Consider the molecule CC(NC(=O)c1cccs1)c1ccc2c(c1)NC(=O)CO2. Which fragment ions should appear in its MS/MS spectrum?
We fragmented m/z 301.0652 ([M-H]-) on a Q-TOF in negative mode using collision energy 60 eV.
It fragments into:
high, over 30% | 119.051 [C8H7O-]; 144.046 [C9H6NO-]; 146.062 [C9H8NO-]
low, up to 5% | 82.997 [C4H3S-]; 116.051 [C8H6N-]; 118.066 [C8H8N-]; 174.057 [C10H8NO2-]
CCS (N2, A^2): 178.1
